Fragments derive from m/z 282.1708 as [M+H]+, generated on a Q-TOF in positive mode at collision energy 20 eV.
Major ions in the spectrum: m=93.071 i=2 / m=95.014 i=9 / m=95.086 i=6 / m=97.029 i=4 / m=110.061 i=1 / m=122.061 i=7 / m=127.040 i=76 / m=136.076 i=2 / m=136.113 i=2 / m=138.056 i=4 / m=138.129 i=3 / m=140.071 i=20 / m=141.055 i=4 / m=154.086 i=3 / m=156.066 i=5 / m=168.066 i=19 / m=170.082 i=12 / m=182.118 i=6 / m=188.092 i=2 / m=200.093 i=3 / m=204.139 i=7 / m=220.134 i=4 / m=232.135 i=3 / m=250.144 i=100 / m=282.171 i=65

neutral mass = 281.1627
candidate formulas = C8H23N7O2S (+0.5 ppm), C15H23NO4 (+2.9 ppm), C13H28FNS2 (-4.3 ppm), C10H24ClN5O2 (+5.9 ppm); 14 CHNOPSFCl formulas within 10 ppm
formula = C15H23NO4
precursor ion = C15H24NO4+
smiles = COC(=O)C1(C(=O)N2CCOCC(C3CCC3)C2)CC1
